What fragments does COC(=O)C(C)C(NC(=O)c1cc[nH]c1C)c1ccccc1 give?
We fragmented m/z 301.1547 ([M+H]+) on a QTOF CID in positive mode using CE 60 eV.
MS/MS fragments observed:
108.0447 -> 1.00
80.0499 -> 0.14
121.0653 -> 0.09
91.0547 -> 0.06
77.0388 -> 0.04
67.0182 -> 0.03
82.0651 -> 0.03
Collision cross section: 170.0
